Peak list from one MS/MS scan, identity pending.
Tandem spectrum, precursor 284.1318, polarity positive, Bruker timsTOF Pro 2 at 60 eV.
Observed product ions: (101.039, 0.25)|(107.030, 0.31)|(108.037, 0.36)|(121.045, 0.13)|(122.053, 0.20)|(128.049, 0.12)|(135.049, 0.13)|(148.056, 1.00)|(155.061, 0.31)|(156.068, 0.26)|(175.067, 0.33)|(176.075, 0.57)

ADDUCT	[M+H]+
FORMULA	C15H14FN5
SMILES	N(Cc1ccc(-n2ccnc2)c(F)c1)c1nccc(C)n1
NAME	N-{[3-fluoro-4-(1H-imidazol-1-yl)phenyl]methyl}-4-methylpyrimidin-2-amine
